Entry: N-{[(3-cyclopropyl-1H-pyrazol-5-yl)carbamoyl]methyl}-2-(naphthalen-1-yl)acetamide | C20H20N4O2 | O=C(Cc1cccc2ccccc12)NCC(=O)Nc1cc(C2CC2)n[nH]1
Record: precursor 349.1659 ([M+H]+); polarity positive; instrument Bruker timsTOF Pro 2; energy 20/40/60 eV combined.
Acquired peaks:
83.048 22
96.056 59 C4H6N3+
115.055 38
124.087 999 C6H10N3+
141.070 335 C11H9+
153.070 36 C12H9+
170.097 52 C12H12N+
181.109 58 C8H13N4O+
198.092 23 C13H12NO+
226.087 22 C14H12NO2+
331.155 22 C20H19N4O+
349.166 32 C20H21N4O2+
